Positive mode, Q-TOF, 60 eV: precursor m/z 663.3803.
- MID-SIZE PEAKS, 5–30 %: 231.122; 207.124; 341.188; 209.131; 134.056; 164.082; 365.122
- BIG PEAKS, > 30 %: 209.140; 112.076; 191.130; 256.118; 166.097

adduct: [2M+Na]+
formula: C15H24N6O2
fragments: 231.122 C10H16N4NaO+, 209.140 C10H17N4O+, 207.124 C10H15N4O+, 191.130 C10H15N4+, 166.097 C8H12N3O+, 164.082 C8H10N3O+, 112.076 C6H10NO+
smiles: CC(C)c1nc(CN2CCCC(O)(Cc3nncn3C)C2)no1
